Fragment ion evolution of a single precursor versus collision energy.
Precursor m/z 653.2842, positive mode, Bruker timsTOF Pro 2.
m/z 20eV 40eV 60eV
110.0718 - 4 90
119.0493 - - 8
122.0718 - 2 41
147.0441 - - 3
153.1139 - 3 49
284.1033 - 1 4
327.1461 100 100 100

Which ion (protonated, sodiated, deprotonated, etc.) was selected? [2M+H]+. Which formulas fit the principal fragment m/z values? 327.1461 C17H19N4O3+; 153.1139 C7H13N4+; 122.0718 C6H8N3+; 110.0718 C5H8N3+. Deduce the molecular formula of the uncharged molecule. C17H18N4O3. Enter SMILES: O1C(=O)c2ccccc2CC1C(=O)N(C)Cc1nnc2n1CCC2.
